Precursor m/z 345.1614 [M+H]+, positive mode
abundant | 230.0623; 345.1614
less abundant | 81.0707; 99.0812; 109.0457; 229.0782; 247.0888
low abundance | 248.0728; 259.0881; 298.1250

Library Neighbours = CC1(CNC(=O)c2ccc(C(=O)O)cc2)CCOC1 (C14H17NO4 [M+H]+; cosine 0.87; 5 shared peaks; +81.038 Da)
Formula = C19H21FN2O3
Fragments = 247.0888 C13H12FN2O2+; 230.0623 C13H9FNO2+; 109.0457 C7H6F+
Diagnostic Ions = 109.0457 = fluorobenzyl
Rdbe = 10
Smiles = c1(F)ccccc1COc1ncccc1C(=O)NC1CCCOCC1
Instrument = Bruker timsTOF Pro 2
Collision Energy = 20 eV
Ccs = 176.5
